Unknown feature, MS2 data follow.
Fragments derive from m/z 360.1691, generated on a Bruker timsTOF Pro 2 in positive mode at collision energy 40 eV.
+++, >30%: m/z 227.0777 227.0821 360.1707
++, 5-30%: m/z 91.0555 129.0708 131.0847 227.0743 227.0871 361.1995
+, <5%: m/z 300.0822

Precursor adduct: [M+Na]+. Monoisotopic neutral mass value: 337.1790. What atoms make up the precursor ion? C20H23N3NaO2+. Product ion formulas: 227.0821 C13H11N2O2+, 227.0777 C11H12N2NaO2+, 91.0555 C7H7+. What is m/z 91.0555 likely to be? C7H7+. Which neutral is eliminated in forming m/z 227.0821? C7H12NNa. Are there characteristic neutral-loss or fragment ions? 91.0555 = benzyl/tropylium. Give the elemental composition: C20H23N3O2. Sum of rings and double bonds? 11. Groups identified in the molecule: amide; urea; benzene ring. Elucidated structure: c1(C(=O)NC)cccc(CCNC(=O)N2CCc3ccccc3C2)c1.
